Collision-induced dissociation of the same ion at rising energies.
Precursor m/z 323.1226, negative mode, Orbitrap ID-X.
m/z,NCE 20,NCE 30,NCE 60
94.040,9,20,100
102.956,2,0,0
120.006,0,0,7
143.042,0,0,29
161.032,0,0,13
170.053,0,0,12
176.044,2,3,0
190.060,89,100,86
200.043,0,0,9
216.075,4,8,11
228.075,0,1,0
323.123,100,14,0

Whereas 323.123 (C14H14F3N6-) is the most intense fragment under gentle conditions, 94.040 (C4H4N3-) prevails under harsh ones.
adduct	[M-H]-
formula	C14H15F3N6
smiles	Cc1nc(N(C)C2CN(c3cnccn3)C2)cc(C(F)(F)F)n1
name	N,2-dimethyl-N-[1-(pyrazin-2-yl)azetidin-3-yl]-6-(trifluoromethyl)pyrimidin-4-amine
